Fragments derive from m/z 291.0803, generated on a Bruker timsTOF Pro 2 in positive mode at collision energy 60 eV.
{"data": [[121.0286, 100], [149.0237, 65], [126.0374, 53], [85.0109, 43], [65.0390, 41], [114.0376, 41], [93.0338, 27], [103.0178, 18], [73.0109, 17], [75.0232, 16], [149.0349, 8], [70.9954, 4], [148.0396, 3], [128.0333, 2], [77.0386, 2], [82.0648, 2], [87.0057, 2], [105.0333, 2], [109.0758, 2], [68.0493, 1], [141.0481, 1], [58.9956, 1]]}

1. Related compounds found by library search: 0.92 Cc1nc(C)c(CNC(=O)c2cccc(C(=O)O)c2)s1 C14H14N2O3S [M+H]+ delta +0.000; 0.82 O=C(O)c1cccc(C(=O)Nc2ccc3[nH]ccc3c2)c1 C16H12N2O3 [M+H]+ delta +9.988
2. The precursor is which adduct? [M+H]+
3. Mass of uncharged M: 290.0725
4. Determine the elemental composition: C14H14N2O3S
5. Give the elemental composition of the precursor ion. C14H15N2O3S+
6. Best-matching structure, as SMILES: Cc1nc(C)c(CNC(=O)c2ccc(C(=O)O)cc2)s1
